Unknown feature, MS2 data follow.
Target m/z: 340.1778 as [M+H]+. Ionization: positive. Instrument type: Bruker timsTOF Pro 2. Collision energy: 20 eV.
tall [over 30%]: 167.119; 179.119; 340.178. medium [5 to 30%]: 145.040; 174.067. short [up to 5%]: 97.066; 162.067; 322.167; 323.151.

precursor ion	C18H22N5O2+
fragments	179.119 C10H15N2O+; 167.119 C9H15N2O+; 145.040 C8H5N2O+
formula	C18H21N5O2
smiles	C1CCC(CNC(=O)c2cc3cccnc3[nH]2)C(c2ccnn2C)O1
